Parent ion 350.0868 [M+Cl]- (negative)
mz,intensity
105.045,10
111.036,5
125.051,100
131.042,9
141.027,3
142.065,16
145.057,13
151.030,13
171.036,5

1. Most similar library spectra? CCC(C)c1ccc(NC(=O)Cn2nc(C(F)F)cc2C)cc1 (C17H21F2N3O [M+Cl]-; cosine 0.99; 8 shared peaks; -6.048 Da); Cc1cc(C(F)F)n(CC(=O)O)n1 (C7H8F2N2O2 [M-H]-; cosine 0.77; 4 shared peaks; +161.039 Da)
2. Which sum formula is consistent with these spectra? C17H15F2N3O
3. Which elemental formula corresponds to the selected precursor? C17H15ClF2N3O-
4. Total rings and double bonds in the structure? 11
5. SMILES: Cc1cc(C(F)F)nn1CC(=O)Nc1cccc2ccccc12
6. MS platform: Orbitrap ID-X
7. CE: NCE 60
